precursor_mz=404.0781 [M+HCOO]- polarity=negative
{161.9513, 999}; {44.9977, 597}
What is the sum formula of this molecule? C15H19Cl2N3O3. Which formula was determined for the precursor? C16H20Cl2N3O5-. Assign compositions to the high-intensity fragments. 161.9513 C5H2Cl2NO-. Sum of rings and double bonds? 7. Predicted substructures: amide, lactam, pyridine, aryl chloride. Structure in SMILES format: CN1CC(C(=O)NC(C)(C)COc2ncc(Cl)cc2Cl)CC1=O. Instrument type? Orbitrap ID-X. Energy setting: 20% (normalized).
